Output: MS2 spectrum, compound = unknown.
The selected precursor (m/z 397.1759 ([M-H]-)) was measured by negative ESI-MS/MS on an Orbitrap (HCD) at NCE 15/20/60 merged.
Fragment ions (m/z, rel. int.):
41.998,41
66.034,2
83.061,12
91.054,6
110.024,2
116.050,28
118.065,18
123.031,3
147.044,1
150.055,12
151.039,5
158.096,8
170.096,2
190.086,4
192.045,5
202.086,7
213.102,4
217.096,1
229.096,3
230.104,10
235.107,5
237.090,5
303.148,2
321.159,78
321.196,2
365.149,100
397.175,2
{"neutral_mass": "398.1842", "precursor_ion": "C22H25N2O5-", "fragments": "365.149 C21H21N2O4-, 321.159 C20H21N2O2-, 118.065 C8H8N-, 116.050 C8H6N-, 41.998 CNO-", "neutral_losses": "CH4O (methanol) to 365.149", "diagnostic_ions": "41.998 = cyanate", "formula": "C22H26N2O5", "rdbe": "11", "groups": "ester, amide, methoxy, benzene ring", "smiles": "COC(=O)C(Cc1ccccc1)NC(=O)CCCNC(=O)c1cccc(OC)c1"}
